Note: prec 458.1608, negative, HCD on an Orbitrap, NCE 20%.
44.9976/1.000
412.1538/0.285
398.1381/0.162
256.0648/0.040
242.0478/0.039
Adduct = [M+HCOO]-
Formula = C18H27N3O6S
Smiles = COc1ccc(S(=O)(=O)N2CCOCC2)cc1C(=O)NCCN1CCOCC1
Name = 2-methoxy-N-[2-(4-morpholinyl)ethyl]-5-(4-morpholinylsulfonyl)benzamide
